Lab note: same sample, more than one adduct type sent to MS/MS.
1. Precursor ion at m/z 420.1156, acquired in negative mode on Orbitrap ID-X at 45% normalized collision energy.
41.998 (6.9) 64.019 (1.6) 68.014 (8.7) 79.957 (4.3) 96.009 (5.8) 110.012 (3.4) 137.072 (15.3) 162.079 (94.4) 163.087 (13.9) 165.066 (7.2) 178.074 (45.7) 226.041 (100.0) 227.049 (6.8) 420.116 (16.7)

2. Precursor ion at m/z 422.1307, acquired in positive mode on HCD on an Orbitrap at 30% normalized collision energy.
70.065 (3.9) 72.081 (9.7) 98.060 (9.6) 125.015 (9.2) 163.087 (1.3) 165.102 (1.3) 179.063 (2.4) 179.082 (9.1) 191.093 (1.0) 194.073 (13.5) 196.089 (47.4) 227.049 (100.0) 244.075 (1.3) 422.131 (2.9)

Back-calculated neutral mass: 421.1229 from 420.1156 as [M-H]-, 421.1234 from 422.1307 as [M+H]+.
Formula: C20H24ClN3O3S
Fragments: from the [M+H]+ precursor, 227.049 C9H11N2O3S+; 196.089 C11H15ClN+; 194.073 C11H13ClN+; 98.060 C5H8NO+; 72.081 C4H10N+
Smiles: O=C(c1cc(S(=O)(=O)N2CCCC2Cc2ccccc2Cl)c[nH]1)N1CCCC1
